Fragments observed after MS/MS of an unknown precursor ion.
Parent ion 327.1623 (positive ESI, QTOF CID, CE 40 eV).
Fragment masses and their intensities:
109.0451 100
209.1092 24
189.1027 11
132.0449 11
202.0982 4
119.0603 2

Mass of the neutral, [M+H]+ basis: 327.1623 - 1.0073 = 326.1550 Da
formula_candidates=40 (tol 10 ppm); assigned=C18H19FN4O; error=+2.3 ppm; rdbe=11
Taking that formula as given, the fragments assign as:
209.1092 C11H14FN2O+, loss of C7H6N2
202.0982 C11H12N3O+, loss of C7H8FN
189.1027 C11H13N2O+, loss of C7H7FN2
132.0449 C8H6NO+, loss of C10H14FN3
109.0451 C7H6F+, loss of C11H14N4O; fluorobenzyl
Annotation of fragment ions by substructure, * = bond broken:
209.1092 *CCCNC(=O)NCc1ccc(F)cc1
202.0982 *C(=O)NCCCn1cnc2ccccc21
189.1027 *CCCNC(=O)NCc1ccc(*)cc1
132.0449 *C(=O)NCc1ccc(*)cc1
What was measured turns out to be n1cn(CCCNC(=O)NCc2ccc(F)cc2)c2ccccc12, i.e. C18H19FN4O.
